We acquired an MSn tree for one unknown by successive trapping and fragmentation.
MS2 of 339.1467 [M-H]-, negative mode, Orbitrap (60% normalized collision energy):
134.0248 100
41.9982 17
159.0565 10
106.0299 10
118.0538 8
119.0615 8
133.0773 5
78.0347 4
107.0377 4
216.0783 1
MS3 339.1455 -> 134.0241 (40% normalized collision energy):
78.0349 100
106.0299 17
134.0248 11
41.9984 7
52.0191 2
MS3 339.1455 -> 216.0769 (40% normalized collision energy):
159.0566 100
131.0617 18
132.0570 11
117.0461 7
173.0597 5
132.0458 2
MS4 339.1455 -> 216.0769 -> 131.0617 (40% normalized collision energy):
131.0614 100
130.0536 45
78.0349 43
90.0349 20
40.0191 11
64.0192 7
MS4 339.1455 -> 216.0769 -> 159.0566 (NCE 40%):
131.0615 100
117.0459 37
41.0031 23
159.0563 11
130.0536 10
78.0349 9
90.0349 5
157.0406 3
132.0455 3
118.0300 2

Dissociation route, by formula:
C18H19N4O3- -(C11H15N3O)-> C7H4NO2-
C18H19N4O3- -(C7H9NO)-> C11H10N3O2- -(C3H3NO2)-> C8H7N2-
C18H19N4O3- -(C7H9NO)-> C11H10N3O2- -(C2H3NO)-> C9H7N2O-
{"formula": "C18H20N4O3", "name": "2-[2,5-dimethyl-3-(5-methyl-1,3,4-oxadiazol-2-yl)-1H-pyrrol-1-yl]-N-(4-methoxyphenyl)acetamide", "smiles": "c1(-c2nnc(C)o2)cc(C)n(CC(=O)Nc2ccc(OC)cc2)c1C"}
